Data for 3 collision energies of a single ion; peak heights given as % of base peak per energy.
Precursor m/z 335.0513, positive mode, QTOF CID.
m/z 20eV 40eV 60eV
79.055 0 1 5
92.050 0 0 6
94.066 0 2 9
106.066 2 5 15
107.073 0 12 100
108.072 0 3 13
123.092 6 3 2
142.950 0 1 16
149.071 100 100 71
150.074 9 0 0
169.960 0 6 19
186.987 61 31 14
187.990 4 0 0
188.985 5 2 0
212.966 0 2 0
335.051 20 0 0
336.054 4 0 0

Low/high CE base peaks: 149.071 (C8H9N2O+) / 107.073 (C7H9N+).
ADDUCT	[M+H]+
FRAGMENTS	186.987 C6H8BrN2+, 169.960 C6H5BrN+, 149.071 C8H9N2O+, 107.073 C7H9N+, 106.066 C7H8N+
FORMULA	C14H15BrN4O
SMILES	Cc1cncc(CNC(=O)Nc2ccc(Br)c(C)n2)c1
NAME	1-(5-bromo-6-methylpyridin-2-yl)-3-[(5-methylpyridin-3-yl)methyl]urea
